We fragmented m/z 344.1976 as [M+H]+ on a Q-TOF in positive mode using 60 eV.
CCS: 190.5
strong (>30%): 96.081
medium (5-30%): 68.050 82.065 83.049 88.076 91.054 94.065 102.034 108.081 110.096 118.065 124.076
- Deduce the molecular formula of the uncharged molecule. C19H25N3O3
- Translate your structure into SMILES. CC1CN(CCOc2ccc(C#N)cc2)CC1C(=O)N1CCOCC1
